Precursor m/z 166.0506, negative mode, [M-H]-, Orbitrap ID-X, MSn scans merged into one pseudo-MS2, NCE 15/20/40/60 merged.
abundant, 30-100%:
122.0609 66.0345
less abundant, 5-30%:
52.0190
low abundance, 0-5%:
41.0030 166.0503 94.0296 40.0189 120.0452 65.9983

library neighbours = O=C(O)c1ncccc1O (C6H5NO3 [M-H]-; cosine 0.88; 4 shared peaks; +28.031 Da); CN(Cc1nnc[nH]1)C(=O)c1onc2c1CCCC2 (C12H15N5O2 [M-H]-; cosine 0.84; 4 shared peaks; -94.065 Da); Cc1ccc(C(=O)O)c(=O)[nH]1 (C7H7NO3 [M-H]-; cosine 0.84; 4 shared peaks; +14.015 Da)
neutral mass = 167.0582
formula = C8H9NO3
neutral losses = CO2 (carbon dioxide) to 122.0609
rdbe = 5
smiles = O=C(O)c1onc2c1CCCC2
